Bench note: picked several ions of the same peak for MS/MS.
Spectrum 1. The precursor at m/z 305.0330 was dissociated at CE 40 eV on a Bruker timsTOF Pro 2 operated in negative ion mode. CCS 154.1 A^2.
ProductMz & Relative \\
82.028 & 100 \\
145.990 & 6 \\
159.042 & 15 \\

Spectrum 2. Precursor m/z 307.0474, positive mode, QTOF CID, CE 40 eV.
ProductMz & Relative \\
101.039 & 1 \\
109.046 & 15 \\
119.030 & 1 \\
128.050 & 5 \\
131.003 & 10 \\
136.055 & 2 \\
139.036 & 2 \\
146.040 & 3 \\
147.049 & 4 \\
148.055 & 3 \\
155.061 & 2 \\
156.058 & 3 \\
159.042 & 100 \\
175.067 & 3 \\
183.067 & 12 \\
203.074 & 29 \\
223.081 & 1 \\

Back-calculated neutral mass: 306.0403 from 305.0330 as [M-H]-; 306.0401 from 307.0474 as [M+H]+.
FORMULA	C10H9F3N4O2S
FRAGMENTS	from the [M-H]- precursor, 159.042 C8H6F3-
SMILES	O=S(=O)(Cc1ccccc1C(F)(F)F)Nc1nnc[nH]1
NAME	N-(4H-1,2,4-triazol-3-yl)-1-[2-(trifluoromethyl)phenyl]methanesulfonamide
